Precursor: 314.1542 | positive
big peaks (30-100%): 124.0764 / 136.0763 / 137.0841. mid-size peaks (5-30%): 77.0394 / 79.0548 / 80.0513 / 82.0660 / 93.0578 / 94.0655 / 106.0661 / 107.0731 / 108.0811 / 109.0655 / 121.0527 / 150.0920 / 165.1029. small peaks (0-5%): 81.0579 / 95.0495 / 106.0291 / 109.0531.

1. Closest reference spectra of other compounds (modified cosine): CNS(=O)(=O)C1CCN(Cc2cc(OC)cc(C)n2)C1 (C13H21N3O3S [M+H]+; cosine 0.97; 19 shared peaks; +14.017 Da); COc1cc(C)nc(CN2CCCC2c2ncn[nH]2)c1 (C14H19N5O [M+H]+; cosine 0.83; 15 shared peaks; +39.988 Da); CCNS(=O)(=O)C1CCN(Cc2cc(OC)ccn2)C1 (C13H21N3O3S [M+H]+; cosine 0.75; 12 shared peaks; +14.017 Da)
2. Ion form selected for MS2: [M+H]+
3. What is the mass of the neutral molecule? 313.1460
4. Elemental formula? C14H23N3O3S
5. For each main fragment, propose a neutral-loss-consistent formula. 137.0841 C8H11NO+; 136.0763 C8H10NO+; 124.0764 C7H10NO+; 82.0660 C5H8N+; 77.0394 C6H5+
6. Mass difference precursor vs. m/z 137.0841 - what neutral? C6H13N2O2S
7. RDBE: 5
8. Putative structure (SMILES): CCNS(=O)(=O)C1CCN(Cc2cc(OC)cc(C)n2)C1
9. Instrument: Bruker timsTOF Pro 2
10. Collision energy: 60 eV
11. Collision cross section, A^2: 168.1
